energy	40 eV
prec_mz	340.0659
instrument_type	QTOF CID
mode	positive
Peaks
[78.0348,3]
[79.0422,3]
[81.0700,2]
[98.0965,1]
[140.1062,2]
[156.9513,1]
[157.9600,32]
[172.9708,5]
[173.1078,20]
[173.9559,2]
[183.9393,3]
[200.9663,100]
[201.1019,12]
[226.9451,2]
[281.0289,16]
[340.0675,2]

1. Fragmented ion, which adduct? [M+H]+
2. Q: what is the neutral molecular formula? C14H18BrN3O2
3. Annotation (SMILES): NC(=O)CC1(NC(=O)c2ccncc2Br)CCCCC1
4. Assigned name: 3-bromo-N-[1-(carbamoylmethyl)cyclohexyl]pyridine-4-carboxamide
